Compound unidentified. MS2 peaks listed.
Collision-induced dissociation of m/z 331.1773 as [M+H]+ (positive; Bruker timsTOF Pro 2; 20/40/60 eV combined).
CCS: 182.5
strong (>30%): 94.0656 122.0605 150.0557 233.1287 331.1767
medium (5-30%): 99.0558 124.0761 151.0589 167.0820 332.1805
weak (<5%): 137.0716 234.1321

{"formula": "C17H22N4O3", "name": "2-cyclopropyl-4-methyl-N-[(1S,2R)-2-[(1-methyl-1H-pyrazol-4-yl)oxy]cyclopentyl]-1,3-oxazole-5-carboxamide", "smiles": "Cc1nc(C2CC2)oc1C(=O)NC1CCCC1Oc1cnn(C)c1"}
